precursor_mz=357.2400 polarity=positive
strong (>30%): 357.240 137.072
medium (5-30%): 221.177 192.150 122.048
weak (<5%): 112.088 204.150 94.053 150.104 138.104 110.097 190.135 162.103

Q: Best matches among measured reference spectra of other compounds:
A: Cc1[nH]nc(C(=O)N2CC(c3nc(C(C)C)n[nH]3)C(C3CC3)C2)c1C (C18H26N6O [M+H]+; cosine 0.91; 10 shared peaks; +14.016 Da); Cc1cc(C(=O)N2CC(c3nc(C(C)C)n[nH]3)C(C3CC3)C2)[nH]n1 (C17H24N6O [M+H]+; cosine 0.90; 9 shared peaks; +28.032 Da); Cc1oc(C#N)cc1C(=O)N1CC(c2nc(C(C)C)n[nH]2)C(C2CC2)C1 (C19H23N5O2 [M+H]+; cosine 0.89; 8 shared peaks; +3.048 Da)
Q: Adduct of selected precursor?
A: [M+H]+
Q: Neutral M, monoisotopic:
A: 356.2325
Q: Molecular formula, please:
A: C19H28N6O
Q: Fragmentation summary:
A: 221.177 C12H21N4+, 192.150 C11H18N3+, 137.072 C7H9N2O+
Q: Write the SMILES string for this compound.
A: CC(C)c1n[nH]c(C2CN(C(=O)c3cc(C(C)C)[nH]n3)CC2C2CC2)n1
Q: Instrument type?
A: Bruker timsTOF Pro 2
Q: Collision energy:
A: stepped 20/40/60 eV
Q: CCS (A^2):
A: 193.5
